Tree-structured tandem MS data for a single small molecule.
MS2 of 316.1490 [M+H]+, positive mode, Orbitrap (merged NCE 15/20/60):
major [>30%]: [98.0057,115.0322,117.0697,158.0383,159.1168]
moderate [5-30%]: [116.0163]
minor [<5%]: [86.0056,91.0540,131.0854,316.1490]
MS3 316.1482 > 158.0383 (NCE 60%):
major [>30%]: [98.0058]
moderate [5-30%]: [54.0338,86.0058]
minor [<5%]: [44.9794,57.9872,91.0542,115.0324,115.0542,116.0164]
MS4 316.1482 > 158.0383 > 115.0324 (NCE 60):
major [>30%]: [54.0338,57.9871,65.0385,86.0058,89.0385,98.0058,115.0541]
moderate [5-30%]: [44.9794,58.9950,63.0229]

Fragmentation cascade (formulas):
C17H22N3OS+ -(C12H14)-> C5H8N3OS+ -(CHNO)-> C4H7N2S+
formula	C17H21N3OS
smiles	CC1(C)CCC(NC(=O)NCc2nccs2)c2ccccc21
